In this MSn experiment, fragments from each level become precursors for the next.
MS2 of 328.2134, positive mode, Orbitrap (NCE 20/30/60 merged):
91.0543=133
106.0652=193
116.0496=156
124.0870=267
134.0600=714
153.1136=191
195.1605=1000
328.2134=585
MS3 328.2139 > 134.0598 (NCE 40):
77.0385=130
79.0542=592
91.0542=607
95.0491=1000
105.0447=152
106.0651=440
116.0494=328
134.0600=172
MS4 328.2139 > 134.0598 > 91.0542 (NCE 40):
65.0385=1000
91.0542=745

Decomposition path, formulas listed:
C18H26N5O+ -(C10H18N4)-> C8H8NO+ -(CHNO)-> C7H7+
1. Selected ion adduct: [M+H]+
2. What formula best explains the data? C18H25N5O
3. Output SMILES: CNc1ccccc1C(=O)N1CCCC(c2nncn2C(C)C)C1
